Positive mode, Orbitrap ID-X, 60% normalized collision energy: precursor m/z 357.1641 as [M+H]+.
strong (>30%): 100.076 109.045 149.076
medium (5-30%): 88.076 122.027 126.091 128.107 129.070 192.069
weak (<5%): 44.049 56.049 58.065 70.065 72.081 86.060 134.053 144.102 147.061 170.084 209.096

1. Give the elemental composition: C17H25FN2O3S
2. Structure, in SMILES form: O=S(=O)(CCCN1CCOCC1)NC1CCCc2ccc(F)cc21
